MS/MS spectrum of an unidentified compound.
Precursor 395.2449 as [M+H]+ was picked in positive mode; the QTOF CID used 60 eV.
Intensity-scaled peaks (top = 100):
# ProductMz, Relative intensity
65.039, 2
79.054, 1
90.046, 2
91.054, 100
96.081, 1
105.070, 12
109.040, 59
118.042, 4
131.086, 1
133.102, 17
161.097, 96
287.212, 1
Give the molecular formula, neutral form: C23H30N4O2. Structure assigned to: 2-(4-butylbenzoyl)-7-(3-methyl-1H-pyrazole-5-carbonyl)-2,7-diazaspiro[4.4]nonane. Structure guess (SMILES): CCCCc1ccc(C(=O)N2CCC3(CCN(C(=O)c4cc(C)n[nH]4)C3)C2)cc1.
